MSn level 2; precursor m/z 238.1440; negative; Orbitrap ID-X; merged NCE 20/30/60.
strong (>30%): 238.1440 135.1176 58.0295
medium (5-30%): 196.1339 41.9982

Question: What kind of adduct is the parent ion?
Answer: [M-H]-
Question: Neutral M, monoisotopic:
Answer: 239.1521
Question: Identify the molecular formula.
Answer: C13H21NO3
Question: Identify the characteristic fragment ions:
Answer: 41.9982 = cyanate
Question: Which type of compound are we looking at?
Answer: Amino acids, peptides, and analogues
Question: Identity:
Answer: (5E,7E)-3-acetamidoundeca-5,7-dienoic acid
Question: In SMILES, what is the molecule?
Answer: C(C=CC=CCCC)C(CC(=O)O)NC(C)=O
